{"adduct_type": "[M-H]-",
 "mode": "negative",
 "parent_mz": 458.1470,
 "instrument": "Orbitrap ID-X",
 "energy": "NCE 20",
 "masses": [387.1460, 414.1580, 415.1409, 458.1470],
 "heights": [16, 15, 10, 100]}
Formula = C24H21N5O5
Neutral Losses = CHNO (isocyanic acid) to 415.1409
Smiles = CC1(c2cccc(CNC(=O)CN3C(=O)Cn4c(cc5ccccc54)C3=O)c2)NC(=O)NC1=O
